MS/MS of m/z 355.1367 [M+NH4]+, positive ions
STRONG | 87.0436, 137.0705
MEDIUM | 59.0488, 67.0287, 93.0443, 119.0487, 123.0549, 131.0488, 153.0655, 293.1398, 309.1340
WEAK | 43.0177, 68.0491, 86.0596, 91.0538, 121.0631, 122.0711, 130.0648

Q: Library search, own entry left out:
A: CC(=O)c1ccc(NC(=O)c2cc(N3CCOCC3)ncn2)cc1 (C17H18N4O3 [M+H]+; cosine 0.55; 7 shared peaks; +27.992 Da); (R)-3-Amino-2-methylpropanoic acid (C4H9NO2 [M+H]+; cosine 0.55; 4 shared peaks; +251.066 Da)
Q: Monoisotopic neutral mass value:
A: 337.1038
Q: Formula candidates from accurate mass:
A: C13H21ClFN3O2S (+0.5 ppm), C16H14F3N3O2 (-2.8 ppm), C12H20ClN3O6 (-3.5 ppm); 38 CHNOPSFCl formulas within 5 ppm
Q: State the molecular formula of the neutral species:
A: C16H14F3N3O2
Q: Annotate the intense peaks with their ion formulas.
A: 153.0655 C7H9N2O2+; 123.0549 C6H7N2O+; 93.0443 C5H5N2+; 67.0287 C3H3N2+; 59.0488 C3H7O+
Q: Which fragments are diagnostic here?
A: 91.0538 = benzyl/tropylium
Q: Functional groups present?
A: amide; benzene ring; trifluoromethyl
Q: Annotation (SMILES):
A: CC(C(=O)N1Cc2ccccc2C1)n1nc(C(F)(F)F)ccc1=O
Q: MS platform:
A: Orbitrap ID-X
Q: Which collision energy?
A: NCE 60%
